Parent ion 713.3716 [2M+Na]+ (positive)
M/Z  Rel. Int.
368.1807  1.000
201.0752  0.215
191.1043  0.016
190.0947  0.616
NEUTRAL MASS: 345.1913
FORMULA: C16H23N7O2
RDBE: 9
SMILES: Cc1nc2n(n1)CCCC2NC(=O)N1CCOC(Cn2cccn2)C1
INSTRUMENT: Bruker timsTOF Pro 2
COLLISION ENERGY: 60 eV
CCS: 243.7
